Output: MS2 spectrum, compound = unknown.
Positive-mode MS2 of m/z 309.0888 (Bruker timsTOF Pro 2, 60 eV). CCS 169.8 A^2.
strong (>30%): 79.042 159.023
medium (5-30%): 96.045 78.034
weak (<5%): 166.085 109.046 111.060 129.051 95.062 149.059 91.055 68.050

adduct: [M+H]+
formula: C12H15F3N2O2S
smiles: O=S(=O)(NC1CCC(C(F)(F)F)CC1)c1cccnc1
